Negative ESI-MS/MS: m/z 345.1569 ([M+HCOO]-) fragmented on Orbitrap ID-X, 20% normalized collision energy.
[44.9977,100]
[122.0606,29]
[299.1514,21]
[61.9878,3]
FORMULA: C16H20N4O2
FRAGMENTS: 299.1514 C16H19N4O2-; 122.0606 C7H8NO-
GROUPS: methoxy; urea; benzene ring; pyrazole
SMILES: COc1cccc(NC(=O)NC2CCCc3nn(C)cc32)c1
